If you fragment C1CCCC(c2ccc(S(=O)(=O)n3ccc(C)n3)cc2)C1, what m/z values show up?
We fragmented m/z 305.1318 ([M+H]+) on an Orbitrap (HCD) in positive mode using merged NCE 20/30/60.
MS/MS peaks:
{"msms": [[187.1229, 999], [223.0788, 928], [91.0539, 905], [305.1322, 279], [177.1275, 218], [117.0696, 195], [105.0696, 157], [131.0853, 100]]}
